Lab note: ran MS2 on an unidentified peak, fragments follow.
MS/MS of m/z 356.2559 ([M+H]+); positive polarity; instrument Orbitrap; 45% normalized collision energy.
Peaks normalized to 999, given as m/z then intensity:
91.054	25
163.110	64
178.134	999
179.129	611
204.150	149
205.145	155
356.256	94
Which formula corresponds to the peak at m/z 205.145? C11H17N4+. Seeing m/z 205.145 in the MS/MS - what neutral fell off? C8H13N3. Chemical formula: C19H29N7. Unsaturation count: 9. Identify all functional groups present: aniline nitrogen; piperazine; pyrimidine. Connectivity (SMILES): CCNc1cc(C)nc(N2CCN(c3ccc(C(C)(C)C)nn3)CC2)n1. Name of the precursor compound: 2-[4-(6-tert-butylpyridazin-3-yl)piperazin-1-yl]-N-ethyl-6-methylpyrimidin-4-amine.
